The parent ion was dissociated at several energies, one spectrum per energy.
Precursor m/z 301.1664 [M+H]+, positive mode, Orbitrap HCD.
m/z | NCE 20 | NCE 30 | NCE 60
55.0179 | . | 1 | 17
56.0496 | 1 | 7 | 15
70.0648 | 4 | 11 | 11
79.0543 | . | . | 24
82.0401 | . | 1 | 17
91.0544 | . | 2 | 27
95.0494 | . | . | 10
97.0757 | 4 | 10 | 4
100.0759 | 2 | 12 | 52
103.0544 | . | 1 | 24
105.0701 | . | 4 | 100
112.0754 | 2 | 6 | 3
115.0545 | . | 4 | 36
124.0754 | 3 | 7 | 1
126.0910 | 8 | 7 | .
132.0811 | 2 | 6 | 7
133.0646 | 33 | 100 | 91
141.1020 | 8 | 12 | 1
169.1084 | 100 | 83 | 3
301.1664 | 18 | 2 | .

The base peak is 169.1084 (C7H13N4O+) when the collision energy is low and 105.0701 (C8H9+) when it is high.
1. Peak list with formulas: 169.1084 C7H13N4O+, 133.0646 C9H9O+, 115.0545 C9H7+, 105.0701 C8H9+, 103.0544 C8H7+, 100.0759 C5H10NO+, 91.0544 C7H7+, 82.0401 C3H4N3+
2. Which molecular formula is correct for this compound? C16H20N4O2
3. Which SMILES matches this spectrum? OC1c2ccccc2CC1n1cc(CN2CCOCC2)nn1
